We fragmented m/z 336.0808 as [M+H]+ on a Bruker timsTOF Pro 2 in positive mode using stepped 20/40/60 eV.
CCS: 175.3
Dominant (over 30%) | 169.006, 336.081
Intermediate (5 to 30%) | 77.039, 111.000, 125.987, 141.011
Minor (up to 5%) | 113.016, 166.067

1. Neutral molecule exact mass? 335.0724
2. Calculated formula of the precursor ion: C17H16ClFNO3+
3. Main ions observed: 141.011 C7H6ClO+; 125.987 C6H3ClO+; 111.000 C6H4Cl+
4. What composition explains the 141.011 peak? C7H6ClO+
5. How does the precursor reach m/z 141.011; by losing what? C10H10FNO2
6. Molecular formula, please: C17H15ClFNO3
7. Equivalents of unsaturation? 10
8. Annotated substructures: amide, methoxy, benzene ring, aryl fluoride, aryl chloride
9. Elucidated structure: COc1ccc(C(=O)N2CC(C)Oc3cc(F)ccc32)cc1Cl
10. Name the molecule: 4-(3-chloro-4-methoxybenzoyl)-7-fluoro-2-methyl-3,4-dihydro-2H-1,4-benzoxazine
